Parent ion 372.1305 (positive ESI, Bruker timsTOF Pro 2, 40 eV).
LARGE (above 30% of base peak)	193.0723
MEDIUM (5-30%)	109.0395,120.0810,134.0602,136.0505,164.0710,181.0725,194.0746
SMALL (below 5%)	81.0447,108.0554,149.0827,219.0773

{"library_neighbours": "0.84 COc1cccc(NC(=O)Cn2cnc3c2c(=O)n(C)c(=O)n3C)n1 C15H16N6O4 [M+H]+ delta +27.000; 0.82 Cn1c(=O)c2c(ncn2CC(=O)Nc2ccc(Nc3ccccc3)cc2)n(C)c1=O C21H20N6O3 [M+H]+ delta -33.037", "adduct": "[M+H]+", "candidate_formulas": "C17H23ClFN3OS (-0.6 ppm), C17H17N5O5 (+0.7 ppm), C11H18N9O4P (+3.5 ppm), C15H14FN9O2 (-6.0 ppm), C11H20F6N3O2P (+9.4 ppm); 98 CHNOPSFCl formulas within 10 ppm", "formula": "C17H17N5O5", "fragments": "193.0723 C8H9N4O2+; 181.0725 C7H9N4O2+; 164.0710 C9H10NO2+", "name": "4-[2-(1,3-dimethyl-2,6-dioxo-2,3,6,7-tetrahydro-1H-purin-7-yl)acetamido]-2-methylbenzoic acid", "smiles": "Cc1cc(NC(=O)Cn2cnc3c2c(=O)n(C)c(=O)n3C)ccc1C(=O)O"}
